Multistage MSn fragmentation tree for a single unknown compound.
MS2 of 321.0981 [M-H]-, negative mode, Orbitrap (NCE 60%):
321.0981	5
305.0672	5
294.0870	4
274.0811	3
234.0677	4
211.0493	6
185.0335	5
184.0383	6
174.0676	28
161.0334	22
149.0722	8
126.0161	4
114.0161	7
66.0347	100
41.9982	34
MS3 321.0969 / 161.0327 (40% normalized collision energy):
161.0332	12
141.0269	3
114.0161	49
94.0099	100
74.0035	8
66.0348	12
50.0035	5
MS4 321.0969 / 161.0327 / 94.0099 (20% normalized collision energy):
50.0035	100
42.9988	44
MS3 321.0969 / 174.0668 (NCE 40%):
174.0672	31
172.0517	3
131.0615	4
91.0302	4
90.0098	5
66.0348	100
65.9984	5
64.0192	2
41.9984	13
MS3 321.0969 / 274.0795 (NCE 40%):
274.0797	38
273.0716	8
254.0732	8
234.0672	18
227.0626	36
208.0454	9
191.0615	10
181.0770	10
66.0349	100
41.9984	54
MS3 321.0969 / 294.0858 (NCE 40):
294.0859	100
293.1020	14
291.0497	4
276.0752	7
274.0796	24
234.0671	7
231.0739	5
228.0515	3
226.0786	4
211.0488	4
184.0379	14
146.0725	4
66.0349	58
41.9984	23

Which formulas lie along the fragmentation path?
C15H12F3N4O-, minus C9H8N2O gives C6H4F3N2-
C15H12F3N4O-, minus C6H4F3N gives C9H8N3O-
C15H12F3N4O-, minus CH2FN gives C14H10F2N3O-
C15H12F3N4O-, minus CHN gives C14H11F3N3O-
- Candidate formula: C15H13F3N4O
- Which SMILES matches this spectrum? O=c1[nH]c(C2CC2)nc2c1CN(c1ccc(C(F)(F)F)cn1)C2
